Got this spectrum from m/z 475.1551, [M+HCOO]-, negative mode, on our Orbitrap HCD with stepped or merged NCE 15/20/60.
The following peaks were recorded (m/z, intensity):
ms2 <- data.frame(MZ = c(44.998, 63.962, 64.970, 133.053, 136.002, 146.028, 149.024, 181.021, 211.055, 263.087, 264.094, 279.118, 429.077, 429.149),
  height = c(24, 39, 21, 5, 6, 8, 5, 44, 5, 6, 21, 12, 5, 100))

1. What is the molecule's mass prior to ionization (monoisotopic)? 430.1562
2. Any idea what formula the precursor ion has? C23H27N2O7S-
3. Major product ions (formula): 429.149 C22H25N2O5S-; 181.021 C8H7NO2S-; 63.962 O2S-
4. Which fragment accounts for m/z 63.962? O2S-
5. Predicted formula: C22H26N2O5S
6. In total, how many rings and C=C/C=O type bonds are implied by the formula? 11
7. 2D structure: c1cc(S(=O)(=O)NC2CCCC2)cc2c1N(C(=O)c1ccc(OC)cc1OC)CC2
